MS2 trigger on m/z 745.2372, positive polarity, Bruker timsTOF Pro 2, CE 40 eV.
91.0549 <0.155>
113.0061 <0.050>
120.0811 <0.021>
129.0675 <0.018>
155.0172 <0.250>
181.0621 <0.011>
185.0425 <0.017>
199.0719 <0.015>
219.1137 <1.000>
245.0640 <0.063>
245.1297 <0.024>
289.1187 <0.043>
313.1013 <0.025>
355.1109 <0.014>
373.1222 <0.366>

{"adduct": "[2M+H]+", "neutral_mass": "372.1144", "formula": "C19H20N2O4S", "groups": "carboxylic acid; amide; lactam; benzene ring; thiophene", "smiles": "O=C(O)CC(NC(=O)C1CC(=O)N(Cc2ccccc2)C1)c1cccs1", "name": "3-[(1-benzyl-5-oxopyrrolidin-3-yl)formamido]-3-(thiophen-2-yl)propanoic acid"}
